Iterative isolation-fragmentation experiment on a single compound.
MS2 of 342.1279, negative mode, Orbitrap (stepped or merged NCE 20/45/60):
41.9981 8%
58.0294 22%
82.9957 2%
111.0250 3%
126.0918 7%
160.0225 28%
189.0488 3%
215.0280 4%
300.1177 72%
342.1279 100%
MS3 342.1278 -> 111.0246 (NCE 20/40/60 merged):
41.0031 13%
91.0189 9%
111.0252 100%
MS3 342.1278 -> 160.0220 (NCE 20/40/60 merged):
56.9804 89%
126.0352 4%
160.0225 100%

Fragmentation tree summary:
C18H20N3O2S- -(C9H14N2O2)-> C9H6NS-
Adduct	[M-H]-
Formula	C18H21N3O2S
Smiles	CC(=O)N1CCC(C(=O)NCc2ccnc(-c3cccs3)c2)CC1
